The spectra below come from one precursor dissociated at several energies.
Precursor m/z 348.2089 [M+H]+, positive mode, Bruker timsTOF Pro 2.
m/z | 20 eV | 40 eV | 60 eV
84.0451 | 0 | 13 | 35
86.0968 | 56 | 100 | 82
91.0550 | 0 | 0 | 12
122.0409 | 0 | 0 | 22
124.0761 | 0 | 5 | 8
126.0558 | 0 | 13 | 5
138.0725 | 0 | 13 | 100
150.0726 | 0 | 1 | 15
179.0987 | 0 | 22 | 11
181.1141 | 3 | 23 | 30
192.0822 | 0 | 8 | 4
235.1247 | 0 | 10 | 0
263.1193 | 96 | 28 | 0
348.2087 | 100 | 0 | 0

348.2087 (C19H27FN3O2+) dominates at low energy and 138.0725 (C8H9FN+) at high energy.
Formula	C19H26FN3O2
Smiles	O=C1CC(C(=O)N2CCN(c3ccccc3F)CC2)CN1CC(C)C
